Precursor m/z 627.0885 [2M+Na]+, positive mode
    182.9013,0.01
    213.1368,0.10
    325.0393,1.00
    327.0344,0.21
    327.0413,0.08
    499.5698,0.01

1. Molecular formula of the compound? C12H15ClN2O3S
2. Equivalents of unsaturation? 6
3. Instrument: Bruker timsTOF Pro 2
4. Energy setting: 60 eV
5. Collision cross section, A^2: 244.2
